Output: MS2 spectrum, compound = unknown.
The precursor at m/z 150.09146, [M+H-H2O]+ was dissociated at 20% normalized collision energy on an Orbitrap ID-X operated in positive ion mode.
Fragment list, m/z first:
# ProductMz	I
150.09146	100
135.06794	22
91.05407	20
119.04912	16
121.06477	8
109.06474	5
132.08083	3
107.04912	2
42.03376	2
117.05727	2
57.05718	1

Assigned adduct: [M+H-H2O]+. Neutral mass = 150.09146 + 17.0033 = 167.0947 Da.
Result: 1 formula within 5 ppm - C9H13NO2, +0.7 ppm, RDBE 4.
Diagnostic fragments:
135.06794 C8H9NO+, loss of a methyl radical (CH3)
121.06477 C8H9O+, loss of CH3N
119.04912 C8H7O+, loss of methylamine (CH5N)
109.06474 C7H9O+, loss of C2H3N
91.05407 C7H7+, loss of C2H5NO; benzyl/tropylium
State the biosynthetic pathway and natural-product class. Alkaloids > Tyrosine alkaloids > Phenylethylamines
Literature-reported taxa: Citrus reticulata, Citrus deliciosa, Zanthoxylum fagara, Tetradium ruticarpum, among others
Which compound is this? (-)-Synephrine, C9H13NO2, SMILES CNCC(O)c1ccc(O)cc1.
